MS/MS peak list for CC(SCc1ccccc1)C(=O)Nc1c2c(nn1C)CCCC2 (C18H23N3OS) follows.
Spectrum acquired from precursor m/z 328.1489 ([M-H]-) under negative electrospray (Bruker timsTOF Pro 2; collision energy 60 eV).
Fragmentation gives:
135.080 [100%], 150.104 [77%] [C8H12N3-], 148.088 [6%] [C8H10N3-], 107.049 [3%], 123.027 [3%] [C7H7S-]
